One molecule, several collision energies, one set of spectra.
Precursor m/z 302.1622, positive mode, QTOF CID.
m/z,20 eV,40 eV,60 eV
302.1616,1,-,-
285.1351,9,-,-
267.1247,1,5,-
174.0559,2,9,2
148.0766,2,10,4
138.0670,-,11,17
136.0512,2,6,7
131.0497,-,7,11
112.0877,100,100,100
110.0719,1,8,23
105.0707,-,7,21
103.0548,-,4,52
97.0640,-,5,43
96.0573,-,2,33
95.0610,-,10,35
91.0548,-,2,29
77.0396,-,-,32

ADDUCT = [M+H]+
FORMULA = C15H19N5O2
SMILES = Cc1cn(C)nc1NC(=O)NCCc1cccc(C(N)=O)c1
NAME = 3-(2-{[(1,4-dimethyl-1H-pyrazol-3-yl)carbamoyl]amino}ethyl)benzamide
